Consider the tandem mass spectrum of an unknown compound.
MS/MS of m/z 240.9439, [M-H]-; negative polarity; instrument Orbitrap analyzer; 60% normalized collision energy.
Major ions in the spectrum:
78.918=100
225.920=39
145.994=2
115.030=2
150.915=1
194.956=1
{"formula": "C8H7BrN2S", "smiles": "CSc1nc2ccc(Br)cc2[nH]1"}
